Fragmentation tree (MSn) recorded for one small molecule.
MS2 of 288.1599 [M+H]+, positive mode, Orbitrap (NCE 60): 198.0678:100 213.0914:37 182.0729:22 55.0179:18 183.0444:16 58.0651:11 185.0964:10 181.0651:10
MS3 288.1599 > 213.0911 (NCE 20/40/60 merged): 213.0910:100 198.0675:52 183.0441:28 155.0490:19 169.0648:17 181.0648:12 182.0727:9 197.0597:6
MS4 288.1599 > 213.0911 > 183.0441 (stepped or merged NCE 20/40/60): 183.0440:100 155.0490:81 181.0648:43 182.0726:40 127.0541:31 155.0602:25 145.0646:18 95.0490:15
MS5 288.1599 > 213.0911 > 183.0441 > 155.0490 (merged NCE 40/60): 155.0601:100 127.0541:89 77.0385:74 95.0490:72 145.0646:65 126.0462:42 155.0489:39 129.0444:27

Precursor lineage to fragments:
C17H22NO3+ -(C3H9NO)-> C14H13O2+ -(C2H6)-> C12H7O2+ -(CO)-> C11H7O+
- Neutral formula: C17H21NO3
- Biosynthetic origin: Alkaloids; Tyrosine alkaloids; Amarylidaceae alkaloids
- Name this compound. galanthamine
- Output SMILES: COc1ccc2c3c1OC1CC(O)C=CC31CCN(C)C2
- Reported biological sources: Narcissus confusus, Lycoris sanguinea, Lycoris radiata, among others
